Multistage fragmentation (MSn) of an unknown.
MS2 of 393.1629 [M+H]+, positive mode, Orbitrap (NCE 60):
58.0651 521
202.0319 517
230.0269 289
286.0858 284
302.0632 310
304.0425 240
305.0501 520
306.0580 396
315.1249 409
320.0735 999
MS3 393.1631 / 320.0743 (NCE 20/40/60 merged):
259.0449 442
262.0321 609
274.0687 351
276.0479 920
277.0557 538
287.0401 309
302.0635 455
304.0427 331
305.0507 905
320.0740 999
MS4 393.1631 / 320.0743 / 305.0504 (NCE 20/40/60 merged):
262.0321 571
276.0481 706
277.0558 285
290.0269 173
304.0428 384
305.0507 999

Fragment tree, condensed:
C23H25N2O2S+, minus C4H11N gives C19H14NO2S+, minus CH3 gives C18H11NO2S+
Question: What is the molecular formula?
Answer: C23H24N2O2S
Question: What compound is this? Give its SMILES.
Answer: Cc1cc(O)c(-c2ccc(C(C)CN(C)C)cc2)c2c1[nH]c(=O)c1sccc12
